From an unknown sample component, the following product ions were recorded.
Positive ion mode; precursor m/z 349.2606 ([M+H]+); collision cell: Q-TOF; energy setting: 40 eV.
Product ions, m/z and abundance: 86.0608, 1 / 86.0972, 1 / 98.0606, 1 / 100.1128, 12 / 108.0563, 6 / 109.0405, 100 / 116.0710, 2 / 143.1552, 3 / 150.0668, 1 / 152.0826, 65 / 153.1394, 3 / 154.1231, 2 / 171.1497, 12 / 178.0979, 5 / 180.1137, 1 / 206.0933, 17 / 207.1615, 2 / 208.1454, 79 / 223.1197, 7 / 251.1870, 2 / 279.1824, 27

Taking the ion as [M+H]+, the neutral mass is 349.2606 - 1.0073 = 348.2533 Da.
Neutral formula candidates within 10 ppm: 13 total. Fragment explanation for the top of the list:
C19H32N4O2 +2.3 ppm, 100%
C14H33ClN8 +4.7 ppm, 94%
C17H31F3N4 +9.3 ppm, 31%
m/z 86.0608 unexplained by C14H33ClN8; explained by C19H32N4O2 as C4H8NO+.
Chosen: C19H32N4O2. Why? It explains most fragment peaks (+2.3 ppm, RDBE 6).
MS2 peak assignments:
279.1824 C14H23N4O2+, loss of C5H10
208.1454 C11H18N3O+, loss of C8H15NO
206.0933 C10H12N3O2+, loss of C9H21N
171.1497 C9H19N2O+, loss of C10H14N2O
152.0826 C7H10N3O+, loss of C12H23NO
109.0405 C5H5N2O+, loss of C14H28N2O
100.1128 C6H14N+, loss of C13H19N3O2
The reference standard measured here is 3-methyl-4-[3-methyl-1-(pentan-3-yl)-1H-pyrazole-5-carbonyl]-1-(2-methylpropyl)piperazin-2-one, C19H32N4O2, CCC(CC)n1nc(C)cc1C(=O)N1CCN(CC(C)C)C(=O)C1C.
